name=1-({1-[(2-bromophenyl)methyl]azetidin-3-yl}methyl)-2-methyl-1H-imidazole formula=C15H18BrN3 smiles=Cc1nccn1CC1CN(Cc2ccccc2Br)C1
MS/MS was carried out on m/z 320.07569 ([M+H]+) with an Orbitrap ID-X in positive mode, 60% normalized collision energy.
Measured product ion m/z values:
strong (>30%): 168.96472 [C7H6Br+]
medium (5-30%): 90.04608 [C7H6+] 123.09141 [C7H11N2+]
weak (<5%): 82.06479 [C5H8N+] 89.03835 [C7H5+]
